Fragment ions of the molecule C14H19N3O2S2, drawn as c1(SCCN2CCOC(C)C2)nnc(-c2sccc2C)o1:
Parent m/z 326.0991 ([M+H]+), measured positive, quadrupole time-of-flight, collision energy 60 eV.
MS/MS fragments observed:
mass:128.1075; y:1.00
mass:102.0012; y:0.32
mass:98.0966; y:0.23
mass:84.0816; y:0.22
mass:113.0841; y:0.10
mass:82.0657; y:0.10
mass:70.0656; y:0.08
mass:98.0603; y:0.04
mass:100.1123; y:0.04
mass:100.0754; y:0.04
mass:110.0967; y:0.04
mass:86.0598; y:0.04
